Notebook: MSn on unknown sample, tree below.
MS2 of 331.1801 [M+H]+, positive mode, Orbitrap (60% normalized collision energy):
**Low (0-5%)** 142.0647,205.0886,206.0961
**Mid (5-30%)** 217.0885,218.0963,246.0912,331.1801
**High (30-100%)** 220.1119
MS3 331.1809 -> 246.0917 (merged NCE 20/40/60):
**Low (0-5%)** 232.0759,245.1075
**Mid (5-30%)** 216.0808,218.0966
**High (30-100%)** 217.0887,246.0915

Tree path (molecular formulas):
C22H23N2O+ -(C5H11N)-> C17H12NO+
1. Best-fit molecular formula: C22H22N2O
2. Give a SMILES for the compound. Cc1c(-c2ccccc2)nc2ccccc2c1C(=O)N1CCCCC1
